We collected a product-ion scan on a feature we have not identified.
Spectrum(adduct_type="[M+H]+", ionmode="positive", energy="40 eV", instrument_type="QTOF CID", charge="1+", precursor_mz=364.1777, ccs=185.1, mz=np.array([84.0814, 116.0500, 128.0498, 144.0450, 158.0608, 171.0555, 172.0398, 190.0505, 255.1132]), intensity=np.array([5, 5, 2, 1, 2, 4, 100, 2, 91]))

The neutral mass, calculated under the [M+H]+ assumption, is 364.1777 - 1.0073 = 363.1704 Da.
Of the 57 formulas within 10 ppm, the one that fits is C20H21N5O2 (+2.5 ppm, RDBE 13).
The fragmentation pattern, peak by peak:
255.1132 C15H15N2O2+, loss of C5H7N3
172.0398 C10H6NO2+, loss of C10H16N4
171.0555 C10H7N2O+, loss of C10H15N3O
116.0500 C8H6N+, loss of C12H16N4O2
84.0814 C5H10N+, loss of C15H12N4O2
In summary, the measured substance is O=C(c1cc2ccccc2[nH]c1=O)N1CCCC1Cn1cc(C2CC2)nn1, of composition C20H21N5O2.
